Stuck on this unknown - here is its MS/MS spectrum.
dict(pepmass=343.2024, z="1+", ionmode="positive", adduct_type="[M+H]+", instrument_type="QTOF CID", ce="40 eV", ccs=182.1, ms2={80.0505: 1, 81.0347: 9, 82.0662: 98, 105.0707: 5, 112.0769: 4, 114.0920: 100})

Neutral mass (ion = [M+H]+): 343.2024 - 1.0073 = 342.1951 Da.
Note: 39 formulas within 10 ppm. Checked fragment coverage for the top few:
C13H26N8OS +0.3 ppm, 100%
C20H26N2O3 +2.3 ppm, 100%
C18H23FN6 -5.0 ppm, 100%
No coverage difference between C20H26N2O3 and C18H23FN6 was observed; formula = C20H26N2O3 (+2.3 ppm, RDBE 9).
Here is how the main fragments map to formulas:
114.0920 C6H12NO+, loss of C14H15NO2
112.0769 C6H10NO+, loss of C14H17NO2
105.0707 C8H9+, loss of C12H18N2O3
82.0662 C5H8N+, loss of C15H19NO3
81.0347 C5H5O+, loss of C15H22N2O2
These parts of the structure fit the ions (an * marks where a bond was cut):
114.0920 *C1CC(OC)CN1C
112.0769 *C1CC(OC)CN1C
105.0707 *Cc1cccc(C)c1
82.0662 *C1CC(*)N(C)C1
So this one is (2S,4S)-N-[(furan-2-yl)methyl]-4-methoxy-1-methyl-N-[(3-methylphenyl)methyl]pyrrolidine-2-carboxamide, C20H26N2O3, with SMILES COC1CC(C(=O)N(Cc2cccc(C)c2)Cc2ccco2)N(C)C1.
